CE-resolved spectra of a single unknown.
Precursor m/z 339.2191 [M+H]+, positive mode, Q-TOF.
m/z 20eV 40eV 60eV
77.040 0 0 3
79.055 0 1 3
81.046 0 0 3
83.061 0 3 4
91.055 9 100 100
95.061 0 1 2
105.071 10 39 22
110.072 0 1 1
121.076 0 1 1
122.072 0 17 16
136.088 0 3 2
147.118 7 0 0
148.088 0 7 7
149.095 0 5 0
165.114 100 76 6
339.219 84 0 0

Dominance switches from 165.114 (C8H13N4+) to 91.055 (C7H7+) across the collision energy range.
{"fragments": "165.114 C8H13N4+; 122.072 C6H8N3+; 105.071 C8H9+; 91.055 C7H7+", "formula": "C20H26N4O", "smiles": "CC(C)C(Cc1ccccc1)C(=O)N1CCN(c2cccnn2)CC1"}
